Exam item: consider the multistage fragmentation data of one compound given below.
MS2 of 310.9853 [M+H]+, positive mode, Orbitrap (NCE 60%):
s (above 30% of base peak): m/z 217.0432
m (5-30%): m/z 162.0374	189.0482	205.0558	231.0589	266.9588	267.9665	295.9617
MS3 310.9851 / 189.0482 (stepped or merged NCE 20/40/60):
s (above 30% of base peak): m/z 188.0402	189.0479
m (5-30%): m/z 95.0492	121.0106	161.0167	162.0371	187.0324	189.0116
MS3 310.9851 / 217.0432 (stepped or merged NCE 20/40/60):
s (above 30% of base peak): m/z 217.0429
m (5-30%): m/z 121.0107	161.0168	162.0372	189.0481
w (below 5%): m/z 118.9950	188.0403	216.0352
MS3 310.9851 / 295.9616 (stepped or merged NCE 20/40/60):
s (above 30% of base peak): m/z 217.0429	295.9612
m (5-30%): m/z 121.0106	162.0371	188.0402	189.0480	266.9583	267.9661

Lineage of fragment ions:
C12H12BrN2OS+, minus C2H3BrO gives C10H9N2S+
C12H12BrN2OS+, minus CH3Br gives C11H9N2OS+
C12H12BrN2OS+, minus CH3 gives C11H9BrN2OS+
Which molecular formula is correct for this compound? C12H11BrN2OS. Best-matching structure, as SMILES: COc1ccc(C2=CSC3=NCCN23)cc1Br. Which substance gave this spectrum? 3-(3-bromo-4-methoxyphenyl)-5,6-dihydroimidazo[2,1-b][1,3]thiazole.
